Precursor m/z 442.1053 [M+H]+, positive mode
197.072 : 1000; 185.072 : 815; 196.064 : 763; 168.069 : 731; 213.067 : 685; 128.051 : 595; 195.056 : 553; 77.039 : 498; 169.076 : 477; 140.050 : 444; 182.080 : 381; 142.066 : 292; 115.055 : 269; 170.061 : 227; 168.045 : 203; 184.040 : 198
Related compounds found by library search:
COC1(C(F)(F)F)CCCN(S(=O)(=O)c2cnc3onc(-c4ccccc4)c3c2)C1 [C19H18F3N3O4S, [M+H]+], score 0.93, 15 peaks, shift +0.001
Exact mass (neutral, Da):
441.0970
Elemental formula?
C19H18F3N3O4S
Composition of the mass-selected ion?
C19H19F3N3O4S+
Which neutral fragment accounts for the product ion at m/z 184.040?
C13H10N2O4
Any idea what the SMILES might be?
O=S(=O)(c1cnc2onc(-c3ccccc3)c2c1)N1CCC(C(O)C(F)(F)F)CC1
Known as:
2,2,2-trifluoro-1-[1-({3-phenyl-[1,2]oxazolo[5,4-b]pyridin-5-yl}sulfonyl)piperidin-4-yl]ethan-1-ol
Which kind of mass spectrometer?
Bruker timsTOF Pro 2
CE:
60 eV
CCS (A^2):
199.5
